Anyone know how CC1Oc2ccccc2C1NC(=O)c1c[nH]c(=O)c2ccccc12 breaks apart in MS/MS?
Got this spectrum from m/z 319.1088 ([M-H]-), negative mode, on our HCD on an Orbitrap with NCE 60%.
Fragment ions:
intense (> 30 %): m/z 144.045 [C9H6NO-] / 169.040 [C10H5N2O-]
moderate (5–30 %): m/z 41.998 [CNO-] / 93.034 [C6H5O-] / 121.065 [C8H9O-]
faint (≤ 5 %): m/z 106.042 [C7H6O-] / 148.076 [C9H10NO-]
